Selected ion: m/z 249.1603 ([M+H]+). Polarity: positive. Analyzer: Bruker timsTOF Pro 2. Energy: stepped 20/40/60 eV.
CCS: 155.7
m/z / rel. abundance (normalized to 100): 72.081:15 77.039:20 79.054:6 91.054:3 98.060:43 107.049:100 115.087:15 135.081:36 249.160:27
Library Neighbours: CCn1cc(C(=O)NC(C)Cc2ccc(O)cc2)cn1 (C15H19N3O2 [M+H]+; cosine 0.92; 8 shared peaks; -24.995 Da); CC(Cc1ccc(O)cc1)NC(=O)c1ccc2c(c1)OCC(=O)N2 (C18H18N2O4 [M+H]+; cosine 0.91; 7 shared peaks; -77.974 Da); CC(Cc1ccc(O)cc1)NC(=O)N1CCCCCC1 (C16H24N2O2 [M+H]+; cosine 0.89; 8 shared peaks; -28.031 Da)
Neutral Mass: 248.1525
Formula: C14H20N2O2
Diagnostic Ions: 107.049 = hydroxybenzyl; 91.054 = benzyl/tropylium; 77.039 = phenyl
Smiles: C(=O)(NC(C)Cc1ccc(O)cc1)N1CCCC1
